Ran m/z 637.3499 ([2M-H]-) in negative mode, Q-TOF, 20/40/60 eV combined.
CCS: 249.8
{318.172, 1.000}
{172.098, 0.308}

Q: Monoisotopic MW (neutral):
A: 319.1784
Q: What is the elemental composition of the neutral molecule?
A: C18H25NO4
Q: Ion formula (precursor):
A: C36H49N2O8-
Q: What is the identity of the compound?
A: 3-[2-(3,4-dimethylphenyl)acetamido]-2-(oxan-4-yl)propanoic acid
Q: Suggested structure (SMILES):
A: Cc1ccc(CC(=O)NCC(C(=O)O)C2CCOCC2)cc1C
